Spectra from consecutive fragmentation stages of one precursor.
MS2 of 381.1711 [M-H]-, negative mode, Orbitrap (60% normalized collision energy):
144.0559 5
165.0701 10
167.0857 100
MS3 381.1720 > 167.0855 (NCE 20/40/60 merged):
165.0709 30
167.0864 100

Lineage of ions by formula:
C24H21N4O- -(C11H10N4O)-> C13H11-
{"formula": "C24H22N4O", "smiles": "n1cc(-c2cccnc2)cn1CCNC(=O)C(c1ccccc1)c1ccccc1"}
